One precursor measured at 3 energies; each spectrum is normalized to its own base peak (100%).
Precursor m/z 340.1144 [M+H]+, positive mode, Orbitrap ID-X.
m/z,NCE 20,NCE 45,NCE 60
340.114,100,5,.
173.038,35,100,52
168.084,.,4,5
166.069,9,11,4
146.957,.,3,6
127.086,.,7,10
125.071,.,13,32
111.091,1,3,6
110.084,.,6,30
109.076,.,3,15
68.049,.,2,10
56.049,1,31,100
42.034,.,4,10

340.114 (C15H22N3O2S2+) rules the low-energy spectrum, and 56.049 (C3H6N+) rules the high-energy one.
What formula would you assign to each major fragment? 173.038 C6H9N2O2S+, 166.069 C9H12NS+, 110.084 C6H10N2+, 109.076 C6H9N2+, 56.049 C3H6N+. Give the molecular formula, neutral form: C15H21N3O2S2. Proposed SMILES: Cc1nn(C)c(C)c1S(=O)(=O)N1CCC(c2ccsc2)CC1.
